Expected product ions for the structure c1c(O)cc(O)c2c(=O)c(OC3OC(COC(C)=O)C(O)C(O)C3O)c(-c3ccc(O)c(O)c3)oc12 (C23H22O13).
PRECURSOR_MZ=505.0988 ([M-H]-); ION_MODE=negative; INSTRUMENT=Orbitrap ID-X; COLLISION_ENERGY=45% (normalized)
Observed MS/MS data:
mz=151.003 int=0.08; mz=178.998 int=0.06; mz=255.028 int=0.11; mz=271.023 int=0.24; mz=300.026 int=1.00; mz=301.034 int=0.18
